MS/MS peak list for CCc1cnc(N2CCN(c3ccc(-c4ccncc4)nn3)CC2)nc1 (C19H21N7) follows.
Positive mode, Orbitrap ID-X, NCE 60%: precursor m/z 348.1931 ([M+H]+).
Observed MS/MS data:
104.0491   100.0, 124.0866   2.0, 125.0706   5.1, 131.0599   3.1, 135.0787   3.0, 144.0679   4.5, 150.1022   25.8, 158.0709   6.5, 161.0944   6.0, 171.0788   11.4, 172.0866   4.6, 173.0820   3.5, 174.1024   2.6, 176.1180   41.1, 199.0976   53.9, 225.1132   3.1, 348.1933   4.2
